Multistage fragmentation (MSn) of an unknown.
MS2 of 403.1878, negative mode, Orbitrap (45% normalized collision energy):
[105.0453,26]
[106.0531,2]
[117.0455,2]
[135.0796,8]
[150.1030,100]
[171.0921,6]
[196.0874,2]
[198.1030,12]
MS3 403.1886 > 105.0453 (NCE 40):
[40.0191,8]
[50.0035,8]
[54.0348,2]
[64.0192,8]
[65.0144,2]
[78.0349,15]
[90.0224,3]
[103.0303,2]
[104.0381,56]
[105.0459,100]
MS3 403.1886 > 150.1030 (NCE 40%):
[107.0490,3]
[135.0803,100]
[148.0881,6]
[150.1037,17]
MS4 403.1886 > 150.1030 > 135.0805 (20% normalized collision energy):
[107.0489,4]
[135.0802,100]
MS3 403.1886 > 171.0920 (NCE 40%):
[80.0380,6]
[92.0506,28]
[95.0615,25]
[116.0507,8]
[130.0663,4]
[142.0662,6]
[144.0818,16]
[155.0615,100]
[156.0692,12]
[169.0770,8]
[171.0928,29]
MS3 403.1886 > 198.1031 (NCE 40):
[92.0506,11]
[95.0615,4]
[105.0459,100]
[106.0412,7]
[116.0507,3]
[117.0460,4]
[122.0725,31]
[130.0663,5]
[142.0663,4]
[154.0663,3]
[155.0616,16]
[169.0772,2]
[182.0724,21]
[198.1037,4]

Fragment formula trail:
C22H23N6O2- -(C16H18N4O2)-> C6H5N2-
C22H23N6O2- -(C14H11N3O2)-> C8H12N3- -(CH3)-> C7H9N3-
C22H23N6O2- -(C11H12N4O2)-> C11H11N2-
C22H23N6O2- -(C10H11N3O2)-> C12H12N3-
{"adduct": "[M-H]-", "formula": "C22H24N6O2", "smiles": "Cn1nc2c(c1NC(=O)C(=O)N1CCc3c(cnn3-c3ccccc3)C1)CCCC2"}
